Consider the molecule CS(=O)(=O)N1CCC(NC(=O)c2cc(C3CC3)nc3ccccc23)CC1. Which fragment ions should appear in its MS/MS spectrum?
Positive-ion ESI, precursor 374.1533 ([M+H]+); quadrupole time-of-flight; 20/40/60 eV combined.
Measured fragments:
high (> 30 %) | 374.1537 [C19H24N3O3S+]
mid (5–30 %) | 168.0812 [C12H10N+]; 169.0894; 183.1051; 196.0900; 213.1031 [C13H13N2O+]
low (≤ 5 %) | 210.1283; 211.1250
